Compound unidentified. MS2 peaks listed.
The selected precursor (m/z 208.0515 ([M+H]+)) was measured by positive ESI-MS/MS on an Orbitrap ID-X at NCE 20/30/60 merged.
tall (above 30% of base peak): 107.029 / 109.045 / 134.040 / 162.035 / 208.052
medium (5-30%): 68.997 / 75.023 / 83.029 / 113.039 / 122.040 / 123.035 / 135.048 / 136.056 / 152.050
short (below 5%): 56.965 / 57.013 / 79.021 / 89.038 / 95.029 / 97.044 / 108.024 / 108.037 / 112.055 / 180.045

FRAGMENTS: 109.045 C7H6F+, 97.044 C6H6F+, 75.023 C6H3+
DIAGNOSTIC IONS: 109.045 = fluorobenzyl
FORMULA: C9H6FN3O2
GROUPS: carboxylic acid, benzene ring, aryl fluoride
SMILES: O=C(O)c1cn(-c2ccc(F)cc2)nn1
